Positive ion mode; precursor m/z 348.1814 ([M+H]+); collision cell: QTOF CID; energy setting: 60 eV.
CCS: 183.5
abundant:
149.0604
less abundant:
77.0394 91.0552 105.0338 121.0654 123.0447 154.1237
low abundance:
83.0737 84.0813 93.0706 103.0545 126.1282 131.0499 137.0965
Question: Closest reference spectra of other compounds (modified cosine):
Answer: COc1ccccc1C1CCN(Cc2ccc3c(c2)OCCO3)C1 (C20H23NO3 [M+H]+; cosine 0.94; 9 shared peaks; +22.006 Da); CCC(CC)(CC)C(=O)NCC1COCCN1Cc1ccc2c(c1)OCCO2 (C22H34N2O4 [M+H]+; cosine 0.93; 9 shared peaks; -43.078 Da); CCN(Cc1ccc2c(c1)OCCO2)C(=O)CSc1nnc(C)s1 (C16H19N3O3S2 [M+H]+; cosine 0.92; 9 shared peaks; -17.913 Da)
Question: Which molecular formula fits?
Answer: C19H25NO5
Question: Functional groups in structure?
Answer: carboxylic acid; amide; benzene ring; piperidine
Question: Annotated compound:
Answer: 2-{1-[2-(2,3-dihydro-1,4-benzodioxin-6-yl)acetyl]piperidin-3-yl}-2-methylpropanoic acid
Question: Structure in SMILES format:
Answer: CC(C)(C(=O)O)C1CCCN(C(=O)Cc2ccc3c(c2)OCCO3)C1
